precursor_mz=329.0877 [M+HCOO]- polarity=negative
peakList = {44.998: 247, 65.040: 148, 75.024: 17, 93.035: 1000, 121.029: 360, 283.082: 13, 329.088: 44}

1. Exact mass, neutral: 284.0896
2. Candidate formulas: C13H16O7 (-0.4 ppm), C8H13N8O2P (-1.4 ppm), C8H17ClN4O5 (+2.6 ppm); 17 CHNOPSFCl formulas within 5 ppm
3. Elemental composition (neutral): C13H16O7
4. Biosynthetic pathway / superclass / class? Shikimates and Phenylpropanoids / Phenolic acids (C6-C1)
5. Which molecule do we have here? Helicin
6. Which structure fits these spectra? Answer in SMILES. O=Cc1ccccc1OC1OC(CO)C(O)C(O)C1O
7. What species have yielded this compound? Crepis foetida
8. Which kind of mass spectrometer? Orbitrap ID-X, MSn scans merged into one pseudo-MS2
9. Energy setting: merged NCE 15/20/40/60
